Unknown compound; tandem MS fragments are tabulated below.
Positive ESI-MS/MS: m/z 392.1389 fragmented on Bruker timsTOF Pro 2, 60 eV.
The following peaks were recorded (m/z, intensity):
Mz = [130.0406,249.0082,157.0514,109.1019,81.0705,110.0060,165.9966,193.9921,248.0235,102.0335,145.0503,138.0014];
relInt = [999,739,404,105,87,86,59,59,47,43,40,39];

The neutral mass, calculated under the [M+H]+ assumption, is 392.1389 - 1.0073 = 391.1316 Da.
Of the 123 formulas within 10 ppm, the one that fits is C17H21N5O4S (+0.5 ppm, RDBE 10).
Annotated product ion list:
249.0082 C9H5N4O3S+, loss of C8H17NO
248.0235 C9H6N5O2S+, loss of C8H16O2
193.9921 C8H4NO3S+, loss of C9H18N4O
165.9966 C7H4NO2S+, loss of C10H18N4O2
157.0514 C8H5N4+, loss of C9H17NO4S
110.0060 C5H4NS+, loss of C12H18N4O4
109.1019 C8H13+, loss of C9H9N5O4S
102.0335 C7H4N+, loss of C10H18N4O4S
81.0705 C6H9+, loss of C11H13N5O4S
Candidate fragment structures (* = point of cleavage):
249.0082 *C(=O)c1ccc2c(c1)S(=O)(=O)Nc1ncnn1-2
Verdict: CC1(C)CC(NC(=O)c2ccc3c(c2)S(=O)(=O)Nc2ncnn2-3)C(C)(C)O1 (formula C17H21N5O4S).
